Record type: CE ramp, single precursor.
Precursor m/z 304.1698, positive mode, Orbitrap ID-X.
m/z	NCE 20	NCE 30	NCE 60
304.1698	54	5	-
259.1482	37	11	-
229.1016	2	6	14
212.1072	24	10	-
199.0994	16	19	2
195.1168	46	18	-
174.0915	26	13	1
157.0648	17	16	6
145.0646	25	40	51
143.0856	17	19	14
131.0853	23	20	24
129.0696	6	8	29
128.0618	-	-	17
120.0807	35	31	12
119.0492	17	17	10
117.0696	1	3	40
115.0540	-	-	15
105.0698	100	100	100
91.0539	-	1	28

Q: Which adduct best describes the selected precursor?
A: [M+H]+
Q: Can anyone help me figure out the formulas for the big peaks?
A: 259.1482 C20H19+, 229.1016 C18H13+, 212.1072 C14H14NO+, 199.0994 C13H13NO+, 174.0915 C11H12NO+, 157.0648 C11H9O+, 145.0646 C10H9O+, 143.0856 C11H11+
Q: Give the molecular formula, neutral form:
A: C21H21NO
Q: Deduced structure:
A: N1CC(=Cc2ccc(C)cc2)C(=O)C(=Cc2ccc(C)cc2)C1
Q: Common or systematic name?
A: Ubiquitin Isopeptidase Inhibitor II, F6
